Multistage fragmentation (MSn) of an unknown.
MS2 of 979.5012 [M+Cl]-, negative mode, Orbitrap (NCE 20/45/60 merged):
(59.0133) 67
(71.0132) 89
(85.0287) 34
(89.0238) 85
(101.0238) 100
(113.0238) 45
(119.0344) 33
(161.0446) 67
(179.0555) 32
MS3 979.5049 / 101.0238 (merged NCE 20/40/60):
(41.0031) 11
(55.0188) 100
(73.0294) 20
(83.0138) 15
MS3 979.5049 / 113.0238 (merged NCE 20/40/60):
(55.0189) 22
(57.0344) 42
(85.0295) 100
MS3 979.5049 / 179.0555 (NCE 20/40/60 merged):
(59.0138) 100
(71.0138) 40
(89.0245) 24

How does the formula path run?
C48H80ClO18-, minus C44H75ClO15 gives C4H5O3-
C48H80ClO18-, minus C43H75ClO15 gives C5H5O3-
C48H80ClO18-, minus C42H69ClO12 gives C6H11O6-
- Top-ranked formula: C48H80O18
- Proposed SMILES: CC1OC(OC2C(COC3OC(CO)C(O)C(O)C3O)OC(OC3CCC4(C)C(CCC5(C)C4CC=C4C6CC(C)(C)CCC6(CO)C(O)CC45C)C3(C)CO)C(O)C2O)C(O)C(O)C1O
- Identify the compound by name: Nepasaikosaponin k
